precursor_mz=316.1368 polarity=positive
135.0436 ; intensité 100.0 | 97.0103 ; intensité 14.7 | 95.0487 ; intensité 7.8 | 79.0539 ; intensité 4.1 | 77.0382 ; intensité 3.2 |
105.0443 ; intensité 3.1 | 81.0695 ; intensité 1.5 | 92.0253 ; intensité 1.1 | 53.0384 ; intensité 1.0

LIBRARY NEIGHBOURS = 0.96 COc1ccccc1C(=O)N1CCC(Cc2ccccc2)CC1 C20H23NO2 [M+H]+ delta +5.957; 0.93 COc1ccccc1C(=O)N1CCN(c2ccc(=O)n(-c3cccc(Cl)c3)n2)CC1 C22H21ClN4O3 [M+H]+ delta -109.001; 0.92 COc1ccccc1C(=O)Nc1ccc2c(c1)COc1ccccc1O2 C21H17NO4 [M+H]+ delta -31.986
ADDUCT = [M+H]+
FORMULA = C18H21NO2S
FRAGMENTS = 135.0436 C8H7O2+, 97.0103 C5H5S+, 95.0487 C6H7O+, 79.0539 C6H7+, 77.0382 C6H5+
DIAGNOSTIC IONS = 135.0436 = methylenedioxybenzyl or methoxybenzoyl; 77.0382 = phenyl
SMILES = COc1ccccc1C(=O)NCC1(c2ccsc2)CCCC1
INSTRUMENT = Orbitrap ID-X
COLLISION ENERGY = NCE 60
